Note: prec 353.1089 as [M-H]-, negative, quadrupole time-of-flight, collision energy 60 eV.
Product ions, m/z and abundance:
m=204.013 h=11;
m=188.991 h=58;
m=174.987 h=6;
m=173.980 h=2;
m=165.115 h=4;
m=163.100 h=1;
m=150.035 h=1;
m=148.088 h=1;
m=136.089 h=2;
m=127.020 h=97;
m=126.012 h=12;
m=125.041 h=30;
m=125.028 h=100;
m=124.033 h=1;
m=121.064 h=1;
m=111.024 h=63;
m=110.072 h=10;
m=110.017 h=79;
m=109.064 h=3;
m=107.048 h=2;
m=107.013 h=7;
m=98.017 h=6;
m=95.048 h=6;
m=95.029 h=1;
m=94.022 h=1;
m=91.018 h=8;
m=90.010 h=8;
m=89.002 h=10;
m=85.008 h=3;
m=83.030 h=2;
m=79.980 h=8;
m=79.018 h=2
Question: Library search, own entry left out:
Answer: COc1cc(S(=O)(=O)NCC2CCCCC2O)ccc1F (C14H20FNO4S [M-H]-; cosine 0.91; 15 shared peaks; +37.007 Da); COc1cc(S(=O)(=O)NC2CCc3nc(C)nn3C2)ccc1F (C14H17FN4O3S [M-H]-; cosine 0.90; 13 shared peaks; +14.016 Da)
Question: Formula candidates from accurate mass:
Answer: C15H19FN4O3S (0.0 ppm), C12H17F3N4O5 (+3.0 ppm), C22H20ClFO (-7.0 ppm); 94 CHNOPSFCl formulas within 10 ppm
Question: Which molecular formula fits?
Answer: C15H19FN4O3S
Question: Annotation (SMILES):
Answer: n1c(CC)nn2c1CCC(NS(=O)(=O)c1ccc(F)c(OC)c1)C2
